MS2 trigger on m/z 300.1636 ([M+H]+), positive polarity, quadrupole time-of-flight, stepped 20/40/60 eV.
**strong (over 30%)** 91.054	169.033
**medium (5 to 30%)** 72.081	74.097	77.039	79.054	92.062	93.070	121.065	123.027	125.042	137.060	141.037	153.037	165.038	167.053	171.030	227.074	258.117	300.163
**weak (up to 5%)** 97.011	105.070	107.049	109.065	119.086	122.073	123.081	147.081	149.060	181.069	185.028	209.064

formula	C15H25NO3S
smiles	CCCOc1cc(C)c(C)cc1S(=O)(=O)N(CC)CC
name	N,N-diethyl-4,5-dimethyl-2-propoxybenzene-1-sulfonamide
